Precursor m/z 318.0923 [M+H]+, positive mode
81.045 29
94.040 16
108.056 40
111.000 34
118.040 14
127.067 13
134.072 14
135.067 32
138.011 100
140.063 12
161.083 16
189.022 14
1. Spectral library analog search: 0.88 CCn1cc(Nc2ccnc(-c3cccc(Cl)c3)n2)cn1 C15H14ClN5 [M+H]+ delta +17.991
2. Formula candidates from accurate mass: C15H13ClFN5 (+2.1 ppm), C10H19ClF2N3O2P (-6.7 ppm), C10H15F4N3O2S (+9.2 ppm); 61 CHNOPSFCl formulas within 10 ppm
3. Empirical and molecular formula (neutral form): C15H13ClFN5
4. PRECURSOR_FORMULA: C15H14ClFN5+
5. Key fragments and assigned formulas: 189.022 C10H6ClN2+; 111.000 C6H4Cl+; 108.056 C5H6N3+; 94.040 C4H4N3+; 81.045 C4H5N2+
6. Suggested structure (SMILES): FCCn1cc(Nc2ccnc(-c3cccc(Cl)c3)n2)cn1
7. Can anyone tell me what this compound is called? 2-(3-chlorophenyl)-N-[1-(2-fluoroethyl)-1H-pyrazol-4-yl]pyrimidin-4-amine
8. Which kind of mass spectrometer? Bruker timsTOF Pro 2
9. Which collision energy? 60 eV
10. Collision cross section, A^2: 177.5
